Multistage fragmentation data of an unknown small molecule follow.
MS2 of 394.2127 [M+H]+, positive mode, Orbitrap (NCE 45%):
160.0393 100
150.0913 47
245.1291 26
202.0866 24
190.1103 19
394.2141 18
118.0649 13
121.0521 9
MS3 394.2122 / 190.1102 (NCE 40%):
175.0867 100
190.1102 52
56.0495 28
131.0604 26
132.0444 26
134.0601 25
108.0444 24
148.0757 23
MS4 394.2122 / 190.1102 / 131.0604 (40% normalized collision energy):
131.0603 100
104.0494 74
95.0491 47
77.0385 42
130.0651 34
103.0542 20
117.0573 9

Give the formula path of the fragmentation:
C23H28N3O3+, minus C12H14NO2 gives C11H14N2O+, minus C3H7O gives C8H7N2+
Question: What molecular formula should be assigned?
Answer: C23H27N3O3
Question: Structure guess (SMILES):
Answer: COc1ccccc1N1CCN(CCCCN2C(=O)c3ccccc3C2=O)CC1
